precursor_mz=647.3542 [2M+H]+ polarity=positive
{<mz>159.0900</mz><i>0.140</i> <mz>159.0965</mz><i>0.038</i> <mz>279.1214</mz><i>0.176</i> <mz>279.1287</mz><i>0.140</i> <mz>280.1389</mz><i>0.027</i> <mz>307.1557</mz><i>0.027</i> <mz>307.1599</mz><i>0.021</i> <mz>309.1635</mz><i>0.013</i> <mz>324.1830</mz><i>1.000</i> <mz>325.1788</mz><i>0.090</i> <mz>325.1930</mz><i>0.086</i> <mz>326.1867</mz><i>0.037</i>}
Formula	C18H21N5O
Fragments	324.1830 C18H22N5O+; 279.1214 C16H15N4O+; 159.0900 C10H11N2+
Smiles	CCNC(=O)c1ccc(NCCCc2nc3ccccc3[nH]2)nc1
Instrument	Bruker timsTOF Pro 2
Collision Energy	stepped 20/40/60 eV
Ccs	281.8
